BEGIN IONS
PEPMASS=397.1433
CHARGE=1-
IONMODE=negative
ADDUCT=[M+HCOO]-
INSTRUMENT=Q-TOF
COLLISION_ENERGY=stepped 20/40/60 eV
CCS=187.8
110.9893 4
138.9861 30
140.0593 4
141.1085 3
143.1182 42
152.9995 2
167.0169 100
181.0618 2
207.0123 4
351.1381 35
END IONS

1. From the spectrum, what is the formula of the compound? C17H24N2O4S
2. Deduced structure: CCN(CC(=O)NC(C)C)C(=O)CSc1ccc2c(c1)OCCO2
3. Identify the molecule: 2-(2,3-dihydro-1,4-benzodioxin-6-ylsulfanyl)-N-ethyl-N-{[(propan-2-yl)carbamoyl]methyl}acetamide
